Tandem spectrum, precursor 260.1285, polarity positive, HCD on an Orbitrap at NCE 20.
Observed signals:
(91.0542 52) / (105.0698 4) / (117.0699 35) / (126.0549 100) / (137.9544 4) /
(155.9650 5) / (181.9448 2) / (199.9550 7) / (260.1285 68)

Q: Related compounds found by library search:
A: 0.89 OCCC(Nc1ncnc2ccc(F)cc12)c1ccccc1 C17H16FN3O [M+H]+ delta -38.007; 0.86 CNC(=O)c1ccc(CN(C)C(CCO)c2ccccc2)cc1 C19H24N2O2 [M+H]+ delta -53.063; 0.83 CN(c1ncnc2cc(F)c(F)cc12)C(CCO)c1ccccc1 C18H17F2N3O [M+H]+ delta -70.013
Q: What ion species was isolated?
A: [M+H]+
Q: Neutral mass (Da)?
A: 259.1208
Q: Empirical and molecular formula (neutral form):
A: C15H17NO3
Q: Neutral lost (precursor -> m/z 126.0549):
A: C9H10O
Q: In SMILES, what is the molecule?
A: c1ccccc1CC(CO)n1ccc(=O)c(O)c1C
